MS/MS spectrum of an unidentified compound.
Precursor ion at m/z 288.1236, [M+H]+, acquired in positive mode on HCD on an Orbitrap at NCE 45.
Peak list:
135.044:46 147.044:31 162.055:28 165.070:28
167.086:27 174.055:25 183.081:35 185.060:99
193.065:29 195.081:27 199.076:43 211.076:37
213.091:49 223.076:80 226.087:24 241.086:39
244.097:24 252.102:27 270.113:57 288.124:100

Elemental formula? C16H17NO4. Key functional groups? alcohol, tertiary amine, benzene ring. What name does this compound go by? Hippagine. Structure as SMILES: OC1C=C2C3CN(Cc4cc5c(cc43)OCO5)C2CC1O. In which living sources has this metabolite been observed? Pancratium maritimum, Pancratium canariense, Pancratium sickenbergeri, Hippeastrum vittatum.
